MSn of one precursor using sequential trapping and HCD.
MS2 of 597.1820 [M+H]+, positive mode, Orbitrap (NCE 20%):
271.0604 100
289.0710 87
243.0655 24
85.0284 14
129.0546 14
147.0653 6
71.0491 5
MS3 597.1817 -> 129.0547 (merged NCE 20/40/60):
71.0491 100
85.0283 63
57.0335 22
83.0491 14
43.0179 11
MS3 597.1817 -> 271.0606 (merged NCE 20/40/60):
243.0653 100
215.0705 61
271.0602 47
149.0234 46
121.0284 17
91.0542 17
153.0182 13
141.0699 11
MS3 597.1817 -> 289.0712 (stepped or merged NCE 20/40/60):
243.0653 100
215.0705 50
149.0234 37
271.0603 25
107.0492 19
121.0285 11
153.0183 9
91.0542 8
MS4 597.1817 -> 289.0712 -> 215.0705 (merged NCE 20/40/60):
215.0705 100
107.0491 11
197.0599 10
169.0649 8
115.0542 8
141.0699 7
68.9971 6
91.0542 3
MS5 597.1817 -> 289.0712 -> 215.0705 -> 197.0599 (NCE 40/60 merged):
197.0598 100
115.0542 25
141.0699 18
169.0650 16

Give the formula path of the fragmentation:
C27H33O15+ -(C21H24O12)-> C6H9O3+
C27H33O15+ -(C12H22O10)-> C15H11O5+
C27H33O15+ -(C12H20O9)-> C15H13O6+ -(C2H2O3)-> C13H11O3+ -(H2O)-> C13H9O2+
What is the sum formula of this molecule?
C27H32O15
Structure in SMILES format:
CC1OC(OCC2OC(Oc3cc(O)cc4c3C(=O)C(O)(Cc3ccc(O)cc3)O4)C(O)C(O)C2O)C(O)C(O)C1O
